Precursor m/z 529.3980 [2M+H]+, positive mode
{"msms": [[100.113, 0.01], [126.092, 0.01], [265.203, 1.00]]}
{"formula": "C14H24N4O", "precursor_ion": "C28H49N8O2+", "fragments": "265.203 C14H25N4O+", "smiles": "Cc1[nH]ncc1CCCNC(=O)N1CCCCC1C", "name": "2-methyl-N-[3-(5-methyl-1H-pyrazol-4-yl)propyl]piperidine-1-carboxamide", "instrument": "Bruker timsTOF Pro 2", "collision_energy": "20 eV", "ccs": "237.3"}
